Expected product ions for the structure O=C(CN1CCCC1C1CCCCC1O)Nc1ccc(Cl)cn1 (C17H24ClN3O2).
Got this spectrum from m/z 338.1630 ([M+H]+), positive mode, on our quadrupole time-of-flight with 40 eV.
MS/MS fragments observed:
s (>30%): 84.081 [C5H10N+]; 141.022 [C6H6ClN2+]; 164.144 [C11H18N+]; 169.017 [C7H6ClN2O+]; 182.154 [C11H20NO+]. m (5-30%): 93.071 [C7H9+]; 110.061 [C6H8NO+]; 129.022 [C5H6ClN2+]; 135.117 [C10H15+]; 152.144 [C10H18N+]; 174.129 [C12H16N+]; 192.139 [C12H18NO+]. w (<5%): 107.086 [C8H11+]; 147.117 [C11H15+]; 170.154 [C10H20NO+]; 238.075 [C11H13ClN3O+].
Ion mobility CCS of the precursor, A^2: 183.2
